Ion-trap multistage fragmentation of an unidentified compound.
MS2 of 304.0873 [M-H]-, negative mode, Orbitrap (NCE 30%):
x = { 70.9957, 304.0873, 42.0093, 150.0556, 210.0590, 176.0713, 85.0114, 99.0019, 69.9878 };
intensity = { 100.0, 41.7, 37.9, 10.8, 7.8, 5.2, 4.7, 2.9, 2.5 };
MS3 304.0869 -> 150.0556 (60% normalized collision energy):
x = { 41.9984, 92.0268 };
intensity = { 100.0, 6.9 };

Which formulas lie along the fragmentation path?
C13H14N5O2S- -(C5H6N4S)-> C8H8NO2-
1. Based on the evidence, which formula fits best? C13H15N5O2S
2. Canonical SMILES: COc1ccc(C(=O)N2CCSCC2c2nn[nH]n2)cc1
